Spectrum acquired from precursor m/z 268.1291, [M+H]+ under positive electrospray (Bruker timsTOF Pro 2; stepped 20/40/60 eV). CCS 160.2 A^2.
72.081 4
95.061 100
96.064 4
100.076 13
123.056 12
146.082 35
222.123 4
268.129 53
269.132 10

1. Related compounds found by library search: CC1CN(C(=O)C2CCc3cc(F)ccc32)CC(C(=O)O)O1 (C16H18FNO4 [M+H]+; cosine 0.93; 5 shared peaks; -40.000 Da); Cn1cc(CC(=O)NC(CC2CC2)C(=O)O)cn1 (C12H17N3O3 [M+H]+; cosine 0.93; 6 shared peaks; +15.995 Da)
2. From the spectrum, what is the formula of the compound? C12H17N3O4
3. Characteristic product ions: 100.076 = methylene-morpholinium
4. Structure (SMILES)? CC1CN(C(=O)Cc2cnn(C)c2)CC(C(=O)O)O1
